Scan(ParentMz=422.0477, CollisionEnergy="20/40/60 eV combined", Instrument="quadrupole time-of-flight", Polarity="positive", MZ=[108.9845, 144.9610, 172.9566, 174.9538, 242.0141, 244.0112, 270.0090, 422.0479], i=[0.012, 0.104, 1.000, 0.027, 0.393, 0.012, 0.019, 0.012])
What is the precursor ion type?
[M+H]+
Which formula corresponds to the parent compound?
C19H14Cl2FN3O3
Identify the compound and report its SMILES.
O=C(c1cc(Cl)ccc1Cl)N1CCCC1c1nc(-c2ccc(O)cc2F)no1
